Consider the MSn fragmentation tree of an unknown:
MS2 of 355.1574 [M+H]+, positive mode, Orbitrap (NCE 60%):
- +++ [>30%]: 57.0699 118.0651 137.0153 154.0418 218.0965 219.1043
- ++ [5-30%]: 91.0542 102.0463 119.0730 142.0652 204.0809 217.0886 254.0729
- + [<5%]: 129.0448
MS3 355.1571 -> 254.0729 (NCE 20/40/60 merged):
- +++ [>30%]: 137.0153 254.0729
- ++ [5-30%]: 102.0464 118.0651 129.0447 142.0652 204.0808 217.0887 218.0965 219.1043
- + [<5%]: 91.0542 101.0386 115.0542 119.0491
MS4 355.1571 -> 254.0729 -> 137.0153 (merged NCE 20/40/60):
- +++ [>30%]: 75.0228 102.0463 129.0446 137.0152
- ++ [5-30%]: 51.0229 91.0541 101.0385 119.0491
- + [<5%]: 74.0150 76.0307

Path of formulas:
C21H24ClN2O+ -(C5H11NO)-> C16H13ClN+ -(C8H7N)-> C8H6Cl+
- What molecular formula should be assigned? C21H23ClN2O
- Likely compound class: Indoles and derivatives / Indoles
- Best-matching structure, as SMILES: c1(C(CNC(=O)CC(C)C)c2c[nH]c3ccccc23)ccccc1Cl
